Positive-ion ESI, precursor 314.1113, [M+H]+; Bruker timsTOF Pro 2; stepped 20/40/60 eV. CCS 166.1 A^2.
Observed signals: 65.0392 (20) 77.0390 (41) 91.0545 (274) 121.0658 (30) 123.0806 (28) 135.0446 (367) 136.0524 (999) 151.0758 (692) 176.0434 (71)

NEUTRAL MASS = 313.1038
PRECURSOR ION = C14H15F3N3O2+
FRAGMENTS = 176.0434 C6H5F3N3+, 151.0758 C9H11O2+, 135.0446 C8H7O2+, 91.0545 C7H7+, 77.0390 C6H5+
FORMULA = C14H14F3N3O2
SMILES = COc1cccc(CNc2nccc(C(F)(F)F)n2)c1OC
